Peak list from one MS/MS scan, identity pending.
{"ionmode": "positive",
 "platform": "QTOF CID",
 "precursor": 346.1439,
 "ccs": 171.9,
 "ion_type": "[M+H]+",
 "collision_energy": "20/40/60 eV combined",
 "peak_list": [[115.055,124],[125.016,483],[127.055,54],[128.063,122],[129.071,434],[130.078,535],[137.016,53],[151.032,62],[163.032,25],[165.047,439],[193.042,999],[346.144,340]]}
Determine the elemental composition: C17H20ClN5O. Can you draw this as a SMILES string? O=C(N1CCCC(c2nnn[nH]2)C1)C1(Cc2ccccc2Cl)CC1. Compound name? 1-{1-[(2-chlorophenyl)methyl]cyclopropanecarbonyl}-3-(1H-1,2,3,4-tetrazol-5-yl)piperidine.
